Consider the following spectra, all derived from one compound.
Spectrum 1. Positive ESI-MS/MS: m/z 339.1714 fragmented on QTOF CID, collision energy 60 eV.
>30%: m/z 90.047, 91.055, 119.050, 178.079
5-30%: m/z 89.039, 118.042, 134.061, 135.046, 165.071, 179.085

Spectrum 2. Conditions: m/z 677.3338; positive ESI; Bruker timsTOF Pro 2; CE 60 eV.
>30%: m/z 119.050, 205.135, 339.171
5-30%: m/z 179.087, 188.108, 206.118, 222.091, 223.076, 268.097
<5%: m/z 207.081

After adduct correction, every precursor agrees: 338.1641 from 339.1714 as [M+H]+; 338.1633 from 677.3338 as [2M+H]+.
- What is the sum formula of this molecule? C20H22N2O3
- Peak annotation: from the [M+H]+ precursor, 134.061 C8H8NO+, 119.050 C8H7O+, 118.042 C8H6O+, 91.055 C7H7+, 90.047 C7H6+
- Propose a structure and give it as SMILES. c1(C(NC(=O)c2cccc(CN3CCCC3)c2)C(=O)O)ccccc1
